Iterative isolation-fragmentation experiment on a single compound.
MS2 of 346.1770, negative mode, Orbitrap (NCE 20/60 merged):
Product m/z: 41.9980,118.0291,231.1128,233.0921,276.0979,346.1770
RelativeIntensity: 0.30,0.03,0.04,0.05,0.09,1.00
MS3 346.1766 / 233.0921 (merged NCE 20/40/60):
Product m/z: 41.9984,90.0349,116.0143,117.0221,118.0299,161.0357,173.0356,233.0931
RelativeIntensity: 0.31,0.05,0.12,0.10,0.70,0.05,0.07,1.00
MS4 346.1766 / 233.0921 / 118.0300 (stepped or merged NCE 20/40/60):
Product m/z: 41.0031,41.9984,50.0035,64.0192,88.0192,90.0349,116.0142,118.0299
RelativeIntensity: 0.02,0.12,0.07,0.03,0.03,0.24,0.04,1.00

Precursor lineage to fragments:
C18H24N3O4-, minus C6H11NO gives C12H13N2O3-
1. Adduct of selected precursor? [M-H]-
2. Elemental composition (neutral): C18H25N3O4
3. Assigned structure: CCCCCn1c(=O)[nH]c2cc(C(=O)NCCCOC)ccc2c1=O
4. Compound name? N-(3-methoxypropyl)-2,4-dioxo-3-pentyl-1,2,3,4-tetrahydroquinazoline-7-carboxamide
